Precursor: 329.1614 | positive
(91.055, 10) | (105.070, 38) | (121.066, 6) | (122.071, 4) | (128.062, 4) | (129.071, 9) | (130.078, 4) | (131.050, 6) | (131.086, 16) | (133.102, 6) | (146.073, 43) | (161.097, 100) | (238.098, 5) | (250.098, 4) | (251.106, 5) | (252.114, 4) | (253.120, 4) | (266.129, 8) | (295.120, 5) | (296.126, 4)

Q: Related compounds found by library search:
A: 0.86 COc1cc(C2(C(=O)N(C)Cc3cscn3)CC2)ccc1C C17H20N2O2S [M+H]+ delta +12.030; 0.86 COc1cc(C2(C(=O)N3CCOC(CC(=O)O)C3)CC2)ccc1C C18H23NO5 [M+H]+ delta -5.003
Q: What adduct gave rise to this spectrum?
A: [M+H]+
Q: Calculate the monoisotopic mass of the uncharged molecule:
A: 328.1535
Q: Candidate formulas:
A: C9H22ClFN8O2 (+0.9 ppm), C17H20N4O3 (+1.8 ppm), C11H21N8O2P (+4.9 ppm); 45 CHNOPSFCl formulas within 10 ppm
Q: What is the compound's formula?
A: C17H20N4O3
Q: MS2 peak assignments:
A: 161.097 C11H13O+, 146.073 C8H8N3+, 131.086 C10H11+, 105.070 C8H9+, 91.055 C7H7+
Q: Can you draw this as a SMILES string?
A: COc1cc(C2(C(=O)Nc3ccn(CC(N)=O)n3)CC2)ccc1C
Q: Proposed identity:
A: N-[1-(carbamoylmethyl)-1H-pyrazol-3-yl]-1-(3-methoxy-4-methylphenyl)cyclopropane-1-carboxamide
Q: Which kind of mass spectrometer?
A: Bruker timsTOF Pro 2
Q: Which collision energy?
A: 40 eV
Q: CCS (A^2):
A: 185.8
